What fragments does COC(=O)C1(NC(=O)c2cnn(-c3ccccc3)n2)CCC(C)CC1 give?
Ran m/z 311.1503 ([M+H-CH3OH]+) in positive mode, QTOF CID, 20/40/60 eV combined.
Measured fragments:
283.1586:304[C16H19N4O+] 283.1488:104 189.0795:34[C9H9N4O+] 173.0491:37 172.0514:999[C9H6N3O+] 145.0410:27 117.0451:221 116.0507:139 95.0865:42[C7H11+] 90.0342:36 89.0367:75 78.0422:23 77.0389:36[C6H5+]
